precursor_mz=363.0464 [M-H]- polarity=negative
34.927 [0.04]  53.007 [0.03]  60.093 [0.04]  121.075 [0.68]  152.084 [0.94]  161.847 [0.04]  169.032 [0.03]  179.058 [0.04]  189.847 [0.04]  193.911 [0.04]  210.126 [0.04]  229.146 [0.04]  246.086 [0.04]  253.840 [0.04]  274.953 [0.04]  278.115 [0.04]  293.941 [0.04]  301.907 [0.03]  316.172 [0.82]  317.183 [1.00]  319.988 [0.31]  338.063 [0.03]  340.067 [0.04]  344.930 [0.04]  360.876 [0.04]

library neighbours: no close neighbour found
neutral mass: 364.0535
formula: C15H17BrN4O2
fragments: 319.988 C12H9BrN4O2-; 274.953 C10H4BrN4O-; 121.075 C7H9N2-
groups: amide; pyridine; pyrazole; aryl bromide
smiles: C1c2c(C(=O)NCc3ccc(Br)cn3)n[nH]c2C(C)OC1C
name: rac-(5R,7S)-N-[(5-bromopyridin-2-yl)methyl]-5,7-dimethyl-1H,4H,5H,7H-pyrano[3,4-c]pyrazole-3-carboxamide
instrument: Bruker timsTOF Pro 2
collision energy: 20/40/60 eV combined
ccs: 194.3
